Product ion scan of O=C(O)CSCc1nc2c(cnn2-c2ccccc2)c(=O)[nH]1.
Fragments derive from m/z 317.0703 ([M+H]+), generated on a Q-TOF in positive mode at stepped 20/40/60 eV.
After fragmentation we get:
116.0506	13
131.0611	7
141.0457	9
143.0614	8
144.0492	10
168.0564	9
184.0510	8
186.0667	25
196.0511	19
198.0666	65
225.0776	32
226.0853	35
257.0493	38
271.0649	91
299.0598	21
317.0702	100
Ion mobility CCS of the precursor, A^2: 173.1
